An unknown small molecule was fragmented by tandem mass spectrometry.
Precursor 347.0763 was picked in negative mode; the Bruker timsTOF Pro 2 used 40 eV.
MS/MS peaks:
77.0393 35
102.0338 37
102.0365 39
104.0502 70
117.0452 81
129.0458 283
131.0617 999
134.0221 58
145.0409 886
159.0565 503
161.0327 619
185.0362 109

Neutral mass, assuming [M-H]-: 347.0763 + 1.0073 = 348.0836 Da.
Mass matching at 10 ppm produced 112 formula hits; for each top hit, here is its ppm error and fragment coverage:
C16H11F3N4O2 +0.5 ppm, 100%
C14H8N10O2 +1.2 ppm, 100%
C9H11F3N10S -1.5 ppm, 100%
Tied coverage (C16H11F3N4O2 / C14H8N10O2). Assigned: C16H11F3N4O2 | +0.5 ppm | RDBE 12
Interpretation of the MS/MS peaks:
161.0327 C6H4F3N2-, loss of C10H6N2O2
159.0565 C9H7N2O-, loss of C7H3F3N2O
145.0409 C8H5N2O-, loss of C8H5F3N2O
131.0617 C8H7N2-, loss of C8H3F3N2O2
129.0458 C8H5N2-, loss of C8H5F3N2O2
Interpreted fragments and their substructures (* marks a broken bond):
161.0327 *Nc1cc(C(F)(F)F)ccn1
159.0565 *Cn1c(=O)cnc2ccccc21
145.0409 *n1c(=O)cnc2ccccc21
Result: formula C16H11F3N4O2, SMILES c1cccc2ncc(=O)n(CC(=O)Nc3cc(C(F)(F)F)ccn3)c12
